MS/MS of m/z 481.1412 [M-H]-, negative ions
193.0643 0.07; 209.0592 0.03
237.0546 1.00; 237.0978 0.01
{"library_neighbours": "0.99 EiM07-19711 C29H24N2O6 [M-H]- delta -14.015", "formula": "C28H22N2O6", "fragments": "237.0546 C15H9O3-, 193.0643 C14H9O-", "rdbe": "19", "smiles": "O=C(COc1ccc2c(-c3ccccc3)cc(=O)oc2c1)NC(Cc1c[nH]c2ccccc12)C(=O)O", "instrument": "Orbitrap ID-X", "collision_energy": "merged NCE 20/30/60"}
